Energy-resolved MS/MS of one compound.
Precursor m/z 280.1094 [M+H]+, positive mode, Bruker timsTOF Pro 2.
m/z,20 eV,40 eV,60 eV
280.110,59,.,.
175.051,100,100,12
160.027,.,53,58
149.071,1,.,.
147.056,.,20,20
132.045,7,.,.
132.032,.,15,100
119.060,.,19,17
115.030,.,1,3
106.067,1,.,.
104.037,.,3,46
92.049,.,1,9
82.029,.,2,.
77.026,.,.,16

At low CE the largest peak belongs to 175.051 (C9H7N2O2+); by high CE, 132.032 (C7H4N2O+) is largest.
Identify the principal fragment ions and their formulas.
175.051 C9H7N2O2+, 160.027 C8H4N2O2+, 147.056 C8H7N2O+, 132.032 C7H4N2O+, 119.060 C7H7N2+, 104.037 C6H4N2+
Give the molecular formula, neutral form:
C13H14FN3O3
Give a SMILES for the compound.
COc1cccc2c(C(=O)N3CC(F)(CO)C3)cnn12
